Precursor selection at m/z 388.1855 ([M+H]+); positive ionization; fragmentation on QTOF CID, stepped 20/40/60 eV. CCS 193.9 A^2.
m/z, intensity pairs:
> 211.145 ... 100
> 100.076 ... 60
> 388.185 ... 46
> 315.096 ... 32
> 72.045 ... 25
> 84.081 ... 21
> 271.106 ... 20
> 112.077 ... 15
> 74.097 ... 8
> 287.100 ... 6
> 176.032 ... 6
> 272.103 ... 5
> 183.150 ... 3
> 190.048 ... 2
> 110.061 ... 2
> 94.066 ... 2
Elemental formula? C18H24F3N3O3
SMILES: c1cc(NC(=O)C2CCCN(C(=O)N(CC)CC)C2)ccc1OC(F)(F)F
